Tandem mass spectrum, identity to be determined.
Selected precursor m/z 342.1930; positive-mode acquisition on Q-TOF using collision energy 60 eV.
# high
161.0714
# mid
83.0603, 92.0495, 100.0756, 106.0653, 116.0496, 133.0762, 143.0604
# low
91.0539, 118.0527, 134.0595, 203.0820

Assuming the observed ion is [M+H]+, M is 342.1930 - 1.0073 = 341.1857 Da.
At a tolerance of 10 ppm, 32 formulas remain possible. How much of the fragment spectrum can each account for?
C18H23N5O2 +1.6 ppm, 98%
C15H24FN5O3 -1.7 ppm, 91%
C16H28N3O3P -3.2 ppm, 91%
C13H24ClN9 +4.1 ppm, 88%
C15H27N5O2S -8.3 ppm, 91%
Taking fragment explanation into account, C18H23N5O2 ranks highest (+1.6 ppm; RDBE 10).
Proposed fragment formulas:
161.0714 C9H9N2O+, loss of C9H15N3O
143.0604 C9H7N2+, loss of C9H17N3O2
133.0762 C8H9N2+, loss of C10H15N3O2
116.0496 C8H6N+, loss of C10H18N4O2
106.0653 C7H8N+, loss of C11H16N4O2
100.0756 C5H10NO+, loss of C13H14N4O
83.0603 C4H7N2+, loss of C14H17N3O2
Fragment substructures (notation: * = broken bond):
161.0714 *Cc1c(C)[nH]c(=O)c(C#N)c1C
83.0603 *n1ccnc1C
Solution: 3-(5-cyano-2,4-dimethyl-6-oxo-1,6-dihydropyridin-3-yl)-N-[3-(2-methyl-1H-imidazol-1-yl)propyl]propanamide (C18H23N5O2), SMILES [nH]1c(C)c(CCC(=O)NCCCn2ccnc2C)c(C)c(C#N)c1=O.
